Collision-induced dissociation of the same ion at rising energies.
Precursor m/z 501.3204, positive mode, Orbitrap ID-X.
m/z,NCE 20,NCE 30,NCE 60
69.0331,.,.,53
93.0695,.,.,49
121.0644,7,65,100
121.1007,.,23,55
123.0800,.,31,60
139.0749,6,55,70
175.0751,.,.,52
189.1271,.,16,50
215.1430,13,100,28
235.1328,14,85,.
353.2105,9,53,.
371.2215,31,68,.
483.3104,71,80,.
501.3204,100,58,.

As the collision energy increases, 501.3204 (C30H45O6+) gives way to 121.0644 (C8H9O+) as the dominant ion.
{"adduct": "[M+H-H2O]+", "fragments": "483.3104 C30H43O5+, 371.2215 C23H31O4+, 353.2105 C23H29O3+, 235.1328 C14H19O3+, 215.1430 C15H19O+, 189.1271 C13H17O+, 175.0751 C11H11O2+, 139.0749 C8H11O2+", "formula": "C30H46O7", "class": "Lipids and lipid-like molecules / Prenol lipids", "name": "Ganoderic Acid C2", "smiles": "O=C(CC(C)C(=O)O)CC(C)C1CC(O)C2(C)C3=C(C(=O)CC12C)C1(C)CCC(O)C(C)(C)C1CC3O", "main_family": "Ganodermataceae"}
